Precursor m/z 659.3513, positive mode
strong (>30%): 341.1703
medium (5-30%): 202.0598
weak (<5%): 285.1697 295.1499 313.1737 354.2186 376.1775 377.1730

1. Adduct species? [2M+Na]+
2. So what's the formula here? C15H22N6O2
3. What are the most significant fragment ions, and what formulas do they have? 341.1703 C15H22N6NaO2+
4. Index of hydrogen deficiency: 8
5. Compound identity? N-[(1S)-1-cyclopentylethyl]-5-methyl-1-[(5-methyl-1,3,4-oxadiazol-2-yl)methyl]-1H-1,2,3-triazole-4-carboxamide
6. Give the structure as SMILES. Cc1nnc(Cn2nnc(C(=O)NC(C)C3CCCC3)c2C)o1
7. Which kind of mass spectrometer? Bruker timsTOF Pro 2
8. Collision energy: 20/40/60 eV combined
9. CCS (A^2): 249.6
